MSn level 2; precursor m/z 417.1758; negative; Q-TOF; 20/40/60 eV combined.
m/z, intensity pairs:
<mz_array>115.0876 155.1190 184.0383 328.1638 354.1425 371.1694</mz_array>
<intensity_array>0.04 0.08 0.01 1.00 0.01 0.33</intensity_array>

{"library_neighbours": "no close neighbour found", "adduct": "[M+HCOO]-", "neutral_mass": "372.1773", "candidate_formulas": "C17H23F3N4O2 (+0.8 ppm), C10H23F3N10S (-1.1 ppm), C11H25FN6O7 (+1.9 ppm); 70 CHNOPSFCl formulas within 10 ppm", "formula": "C17H23F3N4O2", "fragments": "371.1694 C17H22F3N4O2-, 328.1638 C16H21F3N3O-, 155.1190 C8H15N2O-, 115.0876 C5H11N2O-", "smiles": "CCCC(NC(N)=O)C(=O)NC1CCN(c2ccccc2C(F)(F)F)C1"}
